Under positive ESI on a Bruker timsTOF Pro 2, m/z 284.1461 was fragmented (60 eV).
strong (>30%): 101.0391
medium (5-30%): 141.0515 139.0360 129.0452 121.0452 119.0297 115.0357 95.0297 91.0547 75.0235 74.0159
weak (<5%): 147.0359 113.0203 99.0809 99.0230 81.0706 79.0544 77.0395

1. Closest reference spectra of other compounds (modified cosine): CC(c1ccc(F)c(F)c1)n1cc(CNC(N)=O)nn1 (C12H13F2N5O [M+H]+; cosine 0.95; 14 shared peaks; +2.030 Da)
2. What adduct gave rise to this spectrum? [M+H]+
3. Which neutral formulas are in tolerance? C8H19F2N7S (-0.9 ppm), C15H19F2NO2 (+1.5 ppm), C18H21NS (-2.3 ppm), C10H20ClF2N5 (+4.6 ppm), C8H22N5O4P (-7.5 ppm); 17 CHNOPSFCl formulas within 10 ppm
4. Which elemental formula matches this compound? C15H19F2NO2
5. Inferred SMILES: CC1CC(C)C(C(=O)NC(C)c2ccc(F)c(F)c2)O1
